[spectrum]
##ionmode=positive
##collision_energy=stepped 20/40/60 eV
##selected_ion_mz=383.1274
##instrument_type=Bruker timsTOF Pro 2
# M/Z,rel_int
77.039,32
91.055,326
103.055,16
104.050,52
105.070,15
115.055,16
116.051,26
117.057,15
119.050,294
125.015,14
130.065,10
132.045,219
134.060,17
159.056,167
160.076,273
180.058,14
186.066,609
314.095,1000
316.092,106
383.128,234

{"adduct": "[M+H]+", "formula": "C20H19ClN4O2", "smiles": "O=C(c1ccccc1Cn1cncn1)N1CCOC(c2cccc(Cl)c2)C1"}
